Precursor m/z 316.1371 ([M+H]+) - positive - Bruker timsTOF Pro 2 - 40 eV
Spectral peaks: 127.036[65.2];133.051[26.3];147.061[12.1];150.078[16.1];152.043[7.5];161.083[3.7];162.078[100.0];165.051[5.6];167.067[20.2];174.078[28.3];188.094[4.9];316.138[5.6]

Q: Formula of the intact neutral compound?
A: C16H15F2N5
Q: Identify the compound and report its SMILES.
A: Cn1ncc2c(N3CC(Cc4ccc(F)c(F)c4)C3)ncnc21
